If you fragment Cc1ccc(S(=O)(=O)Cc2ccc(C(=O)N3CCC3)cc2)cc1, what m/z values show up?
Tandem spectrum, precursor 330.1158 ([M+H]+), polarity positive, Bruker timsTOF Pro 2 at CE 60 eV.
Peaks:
89.0387	207	C7H5+
90.0466	999	C7H6+
104.0622	22
118.0417	873	C8H6O+
147.0690	23	C9H9NO+
175.0996	36	C11H13NO+
